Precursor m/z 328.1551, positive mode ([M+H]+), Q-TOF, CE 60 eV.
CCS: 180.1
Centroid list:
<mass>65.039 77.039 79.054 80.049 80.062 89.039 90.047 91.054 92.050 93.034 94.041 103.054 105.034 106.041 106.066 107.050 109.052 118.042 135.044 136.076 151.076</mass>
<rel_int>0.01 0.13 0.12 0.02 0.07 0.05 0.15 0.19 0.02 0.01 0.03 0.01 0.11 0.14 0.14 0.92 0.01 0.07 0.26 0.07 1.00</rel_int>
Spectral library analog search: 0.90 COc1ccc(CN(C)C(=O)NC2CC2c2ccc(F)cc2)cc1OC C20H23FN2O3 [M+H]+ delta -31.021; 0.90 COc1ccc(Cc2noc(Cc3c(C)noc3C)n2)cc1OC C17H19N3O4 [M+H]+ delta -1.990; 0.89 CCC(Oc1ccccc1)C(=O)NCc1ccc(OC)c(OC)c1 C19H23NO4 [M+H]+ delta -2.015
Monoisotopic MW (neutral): 327.1471
Possible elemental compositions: C19H21NO4 (+2.3 ppm), C17H23F2NOS (+3.0 ppm), C14H30ClNOS2 (+6.4 ppm); 38 CHNOPSFCl formulas within 10 ppm
Molecular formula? C19H21NO4
Indicative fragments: 107.050 = hydroxybenzyl; 91.054 = benzyl/tropylium; 77.039 = phenyl
How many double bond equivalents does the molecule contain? 10
Elucidated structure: c1ccc2c(c1)N(C(=O)CCc1ccc(OC)c(OC)c1)CCO2
Which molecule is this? 1-(3,4-dihydro-2H-1,4-benzoxazin-4-yl)-3-(3,4-dimethoxyphenyl)propan-1-one
